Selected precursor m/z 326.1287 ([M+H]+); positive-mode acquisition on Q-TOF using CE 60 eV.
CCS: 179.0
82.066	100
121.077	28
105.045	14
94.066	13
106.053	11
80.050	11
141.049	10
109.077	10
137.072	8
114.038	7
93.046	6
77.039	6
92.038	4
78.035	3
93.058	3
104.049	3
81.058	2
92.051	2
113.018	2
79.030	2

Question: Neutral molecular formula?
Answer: C13H19N5O3S
Question: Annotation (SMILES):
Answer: CC(C)(C)c1nc(NS(=O)(=O)c2cn3c(n2)CCCC3)no1
